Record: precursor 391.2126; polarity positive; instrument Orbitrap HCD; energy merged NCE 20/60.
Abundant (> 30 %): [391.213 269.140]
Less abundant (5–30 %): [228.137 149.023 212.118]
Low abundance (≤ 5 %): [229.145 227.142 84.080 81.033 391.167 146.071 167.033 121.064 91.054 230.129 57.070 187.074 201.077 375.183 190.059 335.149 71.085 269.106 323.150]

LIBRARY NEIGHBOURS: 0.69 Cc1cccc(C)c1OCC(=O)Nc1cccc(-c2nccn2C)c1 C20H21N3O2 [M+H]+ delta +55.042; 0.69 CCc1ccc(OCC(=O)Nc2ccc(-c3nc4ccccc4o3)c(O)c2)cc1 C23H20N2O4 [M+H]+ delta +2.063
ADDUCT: [M+H]+
FORMULA: C23H26N4O2
NAME: 3-(4-METHOXYPHENYL)-N-[4-(PIPERIDIN-1-YL)QUINAZOLIN-6-YL]PROPANAMIDE
SMILES: C1CCCCN1c1ncnc2ccc(NC(=O)CCc3ccc(OC)cc3)cc12
